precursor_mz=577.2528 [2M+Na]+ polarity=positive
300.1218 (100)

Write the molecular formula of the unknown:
C15H19NO4
Main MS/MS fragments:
300.1218 C15H19NNaO4+
Rings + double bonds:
7
Instrument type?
Bruker timsTOF Pro 2
Which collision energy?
stepped 20/40/60 eV
CCS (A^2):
236.3
